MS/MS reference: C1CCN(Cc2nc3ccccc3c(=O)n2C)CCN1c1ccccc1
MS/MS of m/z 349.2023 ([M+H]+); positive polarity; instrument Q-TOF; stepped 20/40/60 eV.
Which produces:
HIGH, 30-100%:
189.1391, 349.2029
MID, 5-30%:
77.0391, 104.0499, 132.0810, 144.0810, 146.0967, 158.0967
LOW, 0-5%:
82.0654, 84.0812, 96.0812, 106.0656, 117.0576, 118.0653, 120.0813, 130.0655, 131.0732, 134.0967, 161.1084, 174.1152
CCS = 180.2
